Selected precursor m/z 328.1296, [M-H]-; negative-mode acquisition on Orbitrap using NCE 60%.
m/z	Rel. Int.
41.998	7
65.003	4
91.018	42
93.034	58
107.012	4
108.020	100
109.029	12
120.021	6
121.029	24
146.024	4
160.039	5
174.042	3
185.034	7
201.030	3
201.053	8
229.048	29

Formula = C17H19N3O4
Smiles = O=C(Nc1cnn(CC2CCOCC2)c1)c1ccc2c(c1)OCO2
